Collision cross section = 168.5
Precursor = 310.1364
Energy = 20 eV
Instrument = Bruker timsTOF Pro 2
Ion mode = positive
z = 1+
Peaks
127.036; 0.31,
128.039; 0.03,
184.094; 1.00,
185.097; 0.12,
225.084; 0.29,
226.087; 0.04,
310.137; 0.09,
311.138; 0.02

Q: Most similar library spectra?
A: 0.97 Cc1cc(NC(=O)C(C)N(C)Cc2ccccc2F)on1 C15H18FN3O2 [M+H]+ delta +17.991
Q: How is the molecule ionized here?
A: [M+H]+
Q: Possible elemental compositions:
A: C15H17F2N3O2 (+0.8 ppm), C18H16FN3O (+4.5 ppm), C11H24N3O3PS (+4.9 ppm), C9H20ClN7O3 (-8.1 ppm); 31 CHNOPSFCl formulas within 10 ppm
Q: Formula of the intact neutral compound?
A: C15H17F2N3O2
Q: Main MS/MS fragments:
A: 225.084 C11H11F2N2O+; 184.094 C10H12F2N+; 127.036 C7H5F2+
Q: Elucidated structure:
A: Cc1cc(NC(=O)C(C)N(C)Cc2ccc(F)cc2F)on1
